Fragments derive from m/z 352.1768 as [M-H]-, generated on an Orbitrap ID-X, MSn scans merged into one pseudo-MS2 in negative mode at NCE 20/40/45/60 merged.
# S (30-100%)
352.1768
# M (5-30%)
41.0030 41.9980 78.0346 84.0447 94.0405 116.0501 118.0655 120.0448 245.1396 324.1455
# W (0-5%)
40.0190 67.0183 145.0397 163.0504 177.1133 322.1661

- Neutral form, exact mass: 353.1852
- Assign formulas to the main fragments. 245.1396 C13H17N4O-, 120.0448 C7H6NO-, 118.0655 C8H8N-, 116.0501 C8H6N-, 94.0405 C4H4N3-, 84.0447 C4H6NO-, 41.9980 CNO-, 41.0030 C2HO-
- Deduce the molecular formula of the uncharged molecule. C19H23N5O2
- Functional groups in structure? amide; pyridine; piperidine
- Give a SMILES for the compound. O=C(NC1CCCN(c2cccnn2)C1)C1CCOC1c1cccnc1
